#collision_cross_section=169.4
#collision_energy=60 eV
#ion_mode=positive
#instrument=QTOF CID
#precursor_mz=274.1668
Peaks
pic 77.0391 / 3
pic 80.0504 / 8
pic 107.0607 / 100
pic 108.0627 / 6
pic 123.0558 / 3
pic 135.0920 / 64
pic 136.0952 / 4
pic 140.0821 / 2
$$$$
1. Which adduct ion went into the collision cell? [M+H]+
2. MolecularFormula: C14H19N5O
3. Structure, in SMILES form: COc1nc(C)cc(NCc2cnn3c2CCCC3)n1
